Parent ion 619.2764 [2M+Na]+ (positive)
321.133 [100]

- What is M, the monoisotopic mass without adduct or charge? 298.1430
- what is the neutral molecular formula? C16H18N4O2
- Major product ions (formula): 321.133 C16H18N4NaO2+
- Which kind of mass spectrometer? Bruker timsTOF Pro 2
- Energy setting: 40 eV
- Collision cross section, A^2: 237.8
